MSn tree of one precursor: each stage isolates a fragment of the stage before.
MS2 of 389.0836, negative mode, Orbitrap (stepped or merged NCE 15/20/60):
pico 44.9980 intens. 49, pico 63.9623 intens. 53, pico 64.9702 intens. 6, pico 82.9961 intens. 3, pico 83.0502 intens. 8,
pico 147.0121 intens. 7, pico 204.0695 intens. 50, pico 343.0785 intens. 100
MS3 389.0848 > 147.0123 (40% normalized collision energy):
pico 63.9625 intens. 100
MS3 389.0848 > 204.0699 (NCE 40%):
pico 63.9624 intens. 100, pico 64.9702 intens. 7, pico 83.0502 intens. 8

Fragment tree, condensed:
C15H21N2O6S2- -(C10H14N2O3S)-> C5H7O3S-
C15H21N2O6S2- -(C7H7NO3S)-> C8H14NO3S-
ADDUCT	[M+HCOO]-
FORMULA	C14H20N2O4S2
SMILES	O=C(NCc1cccs1)N1CCOC2(CCS(=O)(=O)CC2)C1
